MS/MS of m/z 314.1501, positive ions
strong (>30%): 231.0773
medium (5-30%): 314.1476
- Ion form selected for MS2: [M+H-NH3]+
- Exact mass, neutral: 330.1692
- Deduce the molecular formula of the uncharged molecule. C17H22N4O3
- Ion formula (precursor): C17H20N3O3+
- Assign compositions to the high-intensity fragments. 231.0773 C12H11N2O3+
- Molecular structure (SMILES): CCc1nc(COc2ccc(C(=O)NCC(N)C3CC3)cc2)no1
- Which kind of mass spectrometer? Bruker timsTOF Pro 2
- CE: 20 eV
- Collision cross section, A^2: 181.5
